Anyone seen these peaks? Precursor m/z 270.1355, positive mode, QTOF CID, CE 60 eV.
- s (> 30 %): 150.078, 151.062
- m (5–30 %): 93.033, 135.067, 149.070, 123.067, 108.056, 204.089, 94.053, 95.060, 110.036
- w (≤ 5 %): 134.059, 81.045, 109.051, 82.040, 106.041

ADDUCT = [M+H]+
FORMULA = C14H15N5O
SMILES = Cc1ncc(-c2noc(C3CC4C=CC3C4)n2)c(N)n1
